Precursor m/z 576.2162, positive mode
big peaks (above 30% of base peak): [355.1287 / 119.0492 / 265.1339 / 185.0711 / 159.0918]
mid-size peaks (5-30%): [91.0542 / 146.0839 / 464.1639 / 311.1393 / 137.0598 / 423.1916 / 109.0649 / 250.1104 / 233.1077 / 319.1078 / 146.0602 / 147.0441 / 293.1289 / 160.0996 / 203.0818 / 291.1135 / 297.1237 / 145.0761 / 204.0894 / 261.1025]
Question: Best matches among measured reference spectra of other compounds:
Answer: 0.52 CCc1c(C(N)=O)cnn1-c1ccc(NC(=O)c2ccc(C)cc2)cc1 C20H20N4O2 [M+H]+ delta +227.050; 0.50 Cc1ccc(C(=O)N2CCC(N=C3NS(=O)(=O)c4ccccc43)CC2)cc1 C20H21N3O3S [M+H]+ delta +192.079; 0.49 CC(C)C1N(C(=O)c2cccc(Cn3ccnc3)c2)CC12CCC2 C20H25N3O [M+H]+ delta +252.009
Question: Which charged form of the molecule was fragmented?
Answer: [M+H]+
Question: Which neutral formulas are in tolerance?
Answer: C31H33N3O6S (-0.1 ppm), C15H39ClFN9O7S2 (+0.5 ppm), C24H38F4NO6PS (-0.8 ppm), C25H36Cl2F5N3O2 (-2.7 ppm), C35H25N7O2 (+3.4 ppm); 270 CHNOPSFCl formulas within 5 ppm
Question: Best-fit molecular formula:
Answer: C31H33N3O6S
Question: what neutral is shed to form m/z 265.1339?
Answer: C14H17NO5S
Question: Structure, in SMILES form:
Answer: COc1cc(C(=O)NS(=O)(=O)c2ccccc2C)ccc1Cc1cn(C)c2ccc(NC(=O)OC3CCCC3)cc12
Question: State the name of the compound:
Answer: zafirlukast
Question: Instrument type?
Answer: Orbitrap ID-X
Question: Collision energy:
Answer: NCE 15/20/60 merged
